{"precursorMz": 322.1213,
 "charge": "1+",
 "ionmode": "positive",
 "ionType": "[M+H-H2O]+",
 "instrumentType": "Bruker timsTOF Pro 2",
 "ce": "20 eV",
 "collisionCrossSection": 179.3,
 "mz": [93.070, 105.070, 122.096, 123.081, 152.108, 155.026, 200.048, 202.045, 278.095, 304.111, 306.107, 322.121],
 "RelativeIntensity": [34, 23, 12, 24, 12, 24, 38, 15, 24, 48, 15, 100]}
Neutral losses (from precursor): H2O (water) to 304.111
Composition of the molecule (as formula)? C17H22ClNO4
Structure, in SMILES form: Cc1cc(Cl)ccc1OCC(=O)NCC1CC2CC1C(O)C2O
